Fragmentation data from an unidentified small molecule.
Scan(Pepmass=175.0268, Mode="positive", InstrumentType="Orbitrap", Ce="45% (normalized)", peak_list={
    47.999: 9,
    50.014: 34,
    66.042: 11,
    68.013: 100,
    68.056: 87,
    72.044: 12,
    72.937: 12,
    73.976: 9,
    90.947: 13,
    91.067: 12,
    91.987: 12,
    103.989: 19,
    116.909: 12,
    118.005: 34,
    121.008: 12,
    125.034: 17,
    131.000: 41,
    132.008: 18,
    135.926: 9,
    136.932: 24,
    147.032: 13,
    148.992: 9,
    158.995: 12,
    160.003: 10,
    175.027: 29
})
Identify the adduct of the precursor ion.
[M+H]+
So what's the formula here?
C6H7ClN2O2
Hydrogen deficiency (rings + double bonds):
4
Connectivity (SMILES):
COc1cc(Cl)nnc1OC
Name:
6-CHLORO-3,4-DIMETHOXYPYRIDAZINE
